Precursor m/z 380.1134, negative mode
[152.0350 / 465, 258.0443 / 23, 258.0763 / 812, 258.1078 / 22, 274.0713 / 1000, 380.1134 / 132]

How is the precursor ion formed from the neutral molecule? [M-H]-
Which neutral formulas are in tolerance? C16H26Cl2FN3S (-0.5 ppm), C9H26Cl2N7O3P (-1.3 ppm), C21H19NO6 (-1.5 ppm), C14H25ClN3O5P (-3.6 ppm); 61 CHNOPSFCl formulas within 5 ppm
Empirical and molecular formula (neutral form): C21H19NO6
MS2 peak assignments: 274.0713 C14H12NO5-, 258.0763 C14H12NO4-, 152.0350 C7H6NO3-
Note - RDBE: 13
Class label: Benzenoids > Benzene and substituted derivatives > Phenylmethylamines
Best-matching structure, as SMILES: c1(CN(Cc2ccccc2O)c2ccc(O)c(C(=O)O)c2)cc(O)ccc1O
Identify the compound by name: Lavendustin A
Instrument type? Orbitrap ID-X
CE: 15% (normalized)
